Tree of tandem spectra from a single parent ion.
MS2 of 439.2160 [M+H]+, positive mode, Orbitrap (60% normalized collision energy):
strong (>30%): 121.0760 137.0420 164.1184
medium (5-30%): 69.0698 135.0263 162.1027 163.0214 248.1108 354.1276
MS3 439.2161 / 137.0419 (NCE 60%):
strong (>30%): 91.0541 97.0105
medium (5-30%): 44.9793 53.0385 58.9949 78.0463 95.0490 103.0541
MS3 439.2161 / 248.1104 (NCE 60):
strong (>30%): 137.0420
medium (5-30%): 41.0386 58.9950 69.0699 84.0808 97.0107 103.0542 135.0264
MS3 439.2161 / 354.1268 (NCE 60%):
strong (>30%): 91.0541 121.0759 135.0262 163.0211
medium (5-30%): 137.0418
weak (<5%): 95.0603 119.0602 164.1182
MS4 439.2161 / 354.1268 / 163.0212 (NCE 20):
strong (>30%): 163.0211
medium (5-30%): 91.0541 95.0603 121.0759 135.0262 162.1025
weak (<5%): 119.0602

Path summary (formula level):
C24H31N4O2S+, minus C16H22N4O2 gives C8H9S+
C24H31N4O2S+, minus C10H13N3O gives C14H18NOS+
C24H31N4O2S+, minus C5H11N gives C19H20N3O2S+, minus C10H13N3O gives C9H7OS+
- What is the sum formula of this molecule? C24H30N4O2S
- Which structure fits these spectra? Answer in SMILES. O=C(c1cc2c(s1)CCC(C(=O)N1CCN(c3ccccn3)CC1)C2)N1CCCCC1
- Best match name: 1-[2-(PIPERIDINE-1-CARBONYL)-4,5,6,7-TETRAHYDRO-1-BENZOTHIOPHENE-5-CARBONYL]-4-(PYRIDIN-2-YL)PIPERAZINE
